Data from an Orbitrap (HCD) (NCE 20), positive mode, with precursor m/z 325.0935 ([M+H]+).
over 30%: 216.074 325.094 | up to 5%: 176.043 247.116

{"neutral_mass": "324.0868", "candidate_formulas": "C16H12N4O4 (+1.1 ppm), C8H13F5N4O4 (+1.6 ppm), C11H15F3N4O2S (-1.7 ppm), C11H21ClF3O3P (-2.1 ppm), C13H13FN4O5 (-2.4 ppm); 33 CHNOPSFCl formulas within 5 ppm", "formula": "C11H15F3N4O2S", "groups": "sulfonamide, pyrrolidine, pyrimidine, trifluoromethyl", "smiles": "c1cnc(N2CCC(N(C)S(C)(=O)=O)C2)nc1C(F)(F)F"}
